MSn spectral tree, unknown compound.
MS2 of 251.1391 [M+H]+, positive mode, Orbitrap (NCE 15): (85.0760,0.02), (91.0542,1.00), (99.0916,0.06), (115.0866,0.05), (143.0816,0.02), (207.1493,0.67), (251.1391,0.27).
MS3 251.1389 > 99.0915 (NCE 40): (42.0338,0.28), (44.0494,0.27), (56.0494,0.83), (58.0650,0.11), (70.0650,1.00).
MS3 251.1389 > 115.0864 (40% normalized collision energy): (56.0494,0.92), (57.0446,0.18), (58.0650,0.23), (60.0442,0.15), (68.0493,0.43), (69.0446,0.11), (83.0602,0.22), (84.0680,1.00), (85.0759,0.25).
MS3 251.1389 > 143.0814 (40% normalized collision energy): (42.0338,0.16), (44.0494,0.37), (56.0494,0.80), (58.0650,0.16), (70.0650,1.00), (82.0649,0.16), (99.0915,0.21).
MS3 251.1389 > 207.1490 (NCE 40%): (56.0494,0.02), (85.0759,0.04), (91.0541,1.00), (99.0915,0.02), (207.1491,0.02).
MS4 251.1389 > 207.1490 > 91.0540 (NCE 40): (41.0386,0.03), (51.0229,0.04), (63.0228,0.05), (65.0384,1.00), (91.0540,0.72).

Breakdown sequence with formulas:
C13H19N2O3+ -(C8H8O3)-> C5H11N2+
C13H19N2O3+ -(C8H8O2)-> C5H11N2O+
C13H19N2O3+ -(C7H8O)-> C6H11N2O2+
C13H19N2O3+ -(CO2)-> C12H19N2O+ -(C5H12N2O)-> C7H7+
Formula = C13H18N2O3
Smiles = O=C(OCc1ccccc1)N1CCNCC1CO
Name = Benzyl 2-(hydroxymethyl)piperazine-1-carboxylate
